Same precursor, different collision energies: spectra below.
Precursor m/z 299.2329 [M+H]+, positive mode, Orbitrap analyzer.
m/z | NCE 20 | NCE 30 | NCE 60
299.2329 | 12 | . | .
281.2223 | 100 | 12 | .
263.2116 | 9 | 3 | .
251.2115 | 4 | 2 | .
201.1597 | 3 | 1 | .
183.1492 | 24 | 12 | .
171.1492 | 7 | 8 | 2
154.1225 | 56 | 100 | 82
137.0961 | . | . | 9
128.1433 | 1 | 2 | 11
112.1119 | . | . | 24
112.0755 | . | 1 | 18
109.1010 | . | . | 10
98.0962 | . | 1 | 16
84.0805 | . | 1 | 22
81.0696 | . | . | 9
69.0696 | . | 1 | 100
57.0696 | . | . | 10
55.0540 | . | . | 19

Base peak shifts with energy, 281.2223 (C16H29N2O2+) first, then 69.0696 (C5H9+) at the top of the ramp.
Fragments: 281.2223 C16H29N2O2+; 183.1492 C10H19N2O+; 154.1225 C9H16NO+; 128.1433 C8H18N+; 112.1119 C7H14N+; 112.0755 C6H10NO+; 109.1010 C8H13+; 98.0962 C6H12N+
Formula: C16H30N2O3
Smiles: CC1(C)CCCN(C(=O)NCCC2(O)CCOCC2)CC1
